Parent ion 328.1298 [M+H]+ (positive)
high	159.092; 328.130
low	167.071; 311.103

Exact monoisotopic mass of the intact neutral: 327.1219. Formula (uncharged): C17H17N3O4. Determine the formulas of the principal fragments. 159.092 C10H11N2+. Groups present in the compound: ester, amide, methoxy, benzene ring, furan, imidazole. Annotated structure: CCC(NC(=O)c1cc(C(=O)OC)co1)c1nc2ccccc2[nH]1. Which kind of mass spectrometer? Bruker timsTOF Pro 2. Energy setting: 20 eV. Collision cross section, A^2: 183.1.
